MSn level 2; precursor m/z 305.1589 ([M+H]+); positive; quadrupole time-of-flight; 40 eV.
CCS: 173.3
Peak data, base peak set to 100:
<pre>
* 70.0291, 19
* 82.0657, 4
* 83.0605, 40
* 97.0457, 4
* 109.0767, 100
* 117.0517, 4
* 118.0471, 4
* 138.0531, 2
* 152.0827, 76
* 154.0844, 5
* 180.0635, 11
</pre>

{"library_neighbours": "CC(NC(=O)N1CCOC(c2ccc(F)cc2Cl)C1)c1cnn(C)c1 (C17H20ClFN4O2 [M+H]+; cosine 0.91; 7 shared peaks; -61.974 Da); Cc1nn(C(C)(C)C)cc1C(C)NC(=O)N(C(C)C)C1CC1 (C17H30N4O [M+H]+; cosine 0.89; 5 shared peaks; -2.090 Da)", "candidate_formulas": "C13H19F3N4O (+1.7 ppm), C9H21N8O2P (-2.9 ppm), C18H24O2S (+6.3 ppm), C7H22ClFN8O2 (-7.2 ppm), C10H23F3N4OS (-9.3 ppm); 23 CHNOPSFCl formulas within 10 ppm", "formula": "C13H19F3N4O", "fragments": "180.0635 C7H9F3NO+; 154.0844 C6H11F3N+; 152.0827 C7H10N3O+; 83.0605 C4H7N2+; 70.0291 C3H4NO+", "smiles": "CC(NC(=O)N1CCC(C(F)(F)F)CC1)c1cnn(C)c1"}
